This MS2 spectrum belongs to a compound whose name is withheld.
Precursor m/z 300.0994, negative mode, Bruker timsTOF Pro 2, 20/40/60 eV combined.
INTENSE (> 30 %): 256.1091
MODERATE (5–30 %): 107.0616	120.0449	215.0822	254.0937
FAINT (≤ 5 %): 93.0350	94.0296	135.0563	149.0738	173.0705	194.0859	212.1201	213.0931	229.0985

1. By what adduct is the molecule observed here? [M-H]-
2. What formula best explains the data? C15H15N3O4
3. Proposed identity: 5-[6-(methylamino)pyridine-3-carbonyl]-4H,5H,6H,7H-furo[3,2-c]pyridine-4-carboxylic acid
4. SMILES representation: CNc1ccc(C(=O)N2CCc3occc3C2C(=O)O)cn1
